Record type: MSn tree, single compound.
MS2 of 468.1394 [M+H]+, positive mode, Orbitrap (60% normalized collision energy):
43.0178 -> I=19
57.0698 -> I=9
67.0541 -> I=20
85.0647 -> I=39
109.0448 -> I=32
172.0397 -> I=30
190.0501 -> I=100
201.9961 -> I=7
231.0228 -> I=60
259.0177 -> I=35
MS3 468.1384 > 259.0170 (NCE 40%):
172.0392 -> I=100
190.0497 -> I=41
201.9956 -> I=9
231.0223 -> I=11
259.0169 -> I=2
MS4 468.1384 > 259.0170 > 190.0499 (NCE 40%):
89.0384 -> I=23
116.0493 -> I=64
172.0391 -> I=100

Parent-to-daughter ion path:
C24H23FN3O4S+ -(C12H16FNO)-> C12H7N2O3S+
{"formula": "C24H22FN3O4S", "smiles": "O=C(CSc1nc2c(oc3ccccc32)c(=O)n1CC1CCCO1)NCc1ccc(F)cc1"}
